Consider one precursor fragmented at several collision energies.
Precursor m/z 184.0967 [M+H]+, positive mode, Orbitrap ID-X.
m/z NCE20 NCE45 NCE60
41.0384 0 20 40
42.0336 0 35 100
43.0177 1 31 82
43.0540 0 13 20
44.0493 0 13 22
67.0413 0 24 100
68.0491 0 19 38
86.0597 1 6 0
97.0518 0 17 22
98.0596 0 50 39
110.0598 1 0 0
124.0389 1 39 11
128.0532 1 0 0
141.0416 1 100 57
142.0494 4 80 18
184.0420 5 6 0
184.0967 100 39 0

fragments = 142.0494 C6H8NO3+; 141.0416 C6H7NO3+; 124.0389 C6H6NO2+; 98.0596 C5H8NO+; 97.0518 C5H7NO+; 68.0491 C4H6N+; 67.0413 C4H5N+; 43.0540 C3H7+
formula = C9H13NO3
smiles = Cc1nc(CC(C)C)oc1C(=O)O
name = 4-methyl-2-(2-methylpropyl)-1,3-oxazole-5-carboxylic acid
